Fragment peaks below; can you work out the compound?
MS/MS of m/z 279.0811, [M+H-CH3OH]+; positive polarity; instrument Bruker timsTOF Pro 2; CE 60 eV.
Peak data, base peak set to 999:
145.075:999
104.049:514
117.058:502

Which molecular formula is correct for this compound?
C14H18N2O4S
Enter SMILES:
COC(C)CS(=O)(=O)Nc1cccc(-c2ncco2)c1C
